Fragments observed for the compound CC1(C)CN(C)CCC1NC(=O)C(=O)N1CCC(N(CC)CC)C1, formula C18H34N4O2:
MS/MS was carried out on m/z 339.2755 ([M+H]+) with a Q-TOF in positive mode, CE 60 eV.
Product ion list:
|mz|intensity|Ion|
|:-:|:-:|:-:|
|82.0650|0.32|C5H8N+|
|83.0732|0.23|C5H9N+|
|83.0855|0.34|C6H11+|
|84.0808|1.00|C5H10N+|
|94.0653|0.20|C6H8N+|
|95.0599|0.17|C5H7N2+|
|108.0813|0.19|C7H10N+|
|120.0673|0.16|C7H8N2+|
|126.1279|0.58|C8H16N+|
|135.0920|0.19|C8H11N2+|
|141.1034|0.18|C7H13N2O+|
|169.1337|0.21|C9H17N2O+|
CCS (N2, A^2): 188.2
